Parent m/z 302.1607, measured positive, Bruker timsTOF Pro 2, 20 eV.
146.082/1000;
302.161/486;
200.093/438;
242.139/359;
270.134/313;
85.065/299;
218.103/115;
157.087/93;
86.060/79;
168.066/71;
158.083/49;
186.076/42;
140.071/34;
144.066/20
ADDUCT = [M+H]+
NEUTRAL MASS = 301.1525
FORMULA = C14H23NO6
PRECURSOR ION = C14H24NO6+
SMILES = COC(=O)C1COCCN1C(=O)CCOCC1CCCO1
